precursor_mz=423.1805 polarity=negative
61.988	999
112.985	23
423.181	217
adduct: [M+Cl]-
formula: C20H28N4O4
smiles: COc1cc(C)ccc1C(=O)N1CCC2(NC(=O)CCNC(N)=O)CCCC12
instrument: Orbitrap ID-X
collision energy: NCE 15
